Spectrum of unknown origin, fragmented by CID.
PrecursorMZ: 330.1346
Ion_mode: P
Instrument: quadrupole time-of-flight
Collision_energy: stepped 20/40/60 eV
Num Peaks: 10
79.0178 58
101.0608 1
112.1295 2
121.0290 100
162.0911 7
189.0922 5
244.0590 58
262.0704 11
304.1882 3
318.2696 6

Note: [M+H]+ assumed; M = 330.1346 - 1.0073 = 329.1273 Da.
Candidates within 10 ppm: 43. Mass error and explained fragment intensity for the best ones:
C18H19NO5 +3.0 ppm, 95%
C13H20ClN5O3 +5.6 ppm, 95%
C12H20N5O4P +6.2 ppm, 95%
Rather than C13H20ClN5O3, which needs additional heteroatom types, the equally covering C18H19NO5 is selected (+3.0 ppm, RDBE 10).
Interpretation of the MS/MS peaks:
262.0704 C13H12NO5+, loss of C5H8
189.0922 C12H13O2+, loss of C6H7NO3
162.0911 C10H12NO+, loss of C8H8O4
121.0290 C7H5O2+, loss of C11H15NO3
79.0178 C5H3O+, loss of C13H17NO4
Matched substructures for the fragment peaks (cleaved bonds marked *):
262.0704 *Oc1cccc(C(=O)NCc2ccc(C(=O)O)o2)c1
189.0922 *C(=O)c1cccc(OC2CCCC2)c1
121.0290 *Oc1cccc(C(*)=O)c1
79.0178 *Cc1ccc(*)o1
Which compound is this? 5-({[3-(cyclopentyloxy)phenyl]formamido}methyl)furan-2-carboxylic acid, C18H19NO5, SMILES C(=O)(O)c1ccc(CNC(=O)c2cccc(OC3CCCC3)c2)o1.
